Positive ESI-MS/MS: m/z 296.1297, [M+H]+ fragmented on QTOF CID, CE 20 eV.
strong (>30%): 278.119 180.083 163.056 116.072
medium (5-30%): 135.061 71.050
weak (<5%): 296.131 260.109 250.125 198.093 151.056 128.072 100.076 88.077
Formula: C15H18FNO4
Smiles: O=C(O)C(CNC(=O)C1CCCO1)Cc1cccc(F)c1
